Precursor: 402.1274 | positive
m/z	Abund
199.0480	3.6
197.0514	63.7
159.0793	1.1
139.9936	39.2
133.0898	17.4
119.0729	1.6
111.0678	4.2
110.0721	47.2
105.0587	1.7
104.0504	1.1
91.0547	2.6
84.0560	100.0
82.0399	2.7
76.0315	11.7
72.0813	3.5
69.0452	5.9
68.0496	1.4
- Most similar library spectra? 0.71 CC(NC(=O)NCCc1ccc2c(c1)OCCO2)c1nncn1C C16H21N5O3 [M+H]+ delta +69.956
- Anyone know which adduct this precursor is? [M+H]+
- Formulas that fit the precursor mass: C15H27Cl2FN3O2P (-0.2 ppm), C15H23N5O4S2 (+2.4 ppm), C14H26Cl2FN5OS (-4.5 ppm), C18H17ClFN7O (+8.5 ppm), C18H25ClFN3S2 (+9.7 ppm); 158 CHNOPSFCl formulas within 10 ppm
- Which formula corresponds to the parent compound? C15H23N5O4S2
- Main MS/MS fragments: 111.0678 C4H7N4+, 110.0721 C5H8N3+, 84.0560 C3H6N3+, 76.0315 C6H4+, 72.0813 C4H10N+
- How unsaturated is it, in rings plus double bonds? 7
- What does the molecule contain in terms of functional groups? sulfonamide, benzene ring
- Translate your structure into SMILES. CCN(CC)S(=O)(=O)c1ccc(S(=O)(=O)NC(C)c2nncn2C)cc1
- Instrument: Bruker timsTOF Pro 2
- Energy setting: 60 eV
- CCS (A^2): 185.1
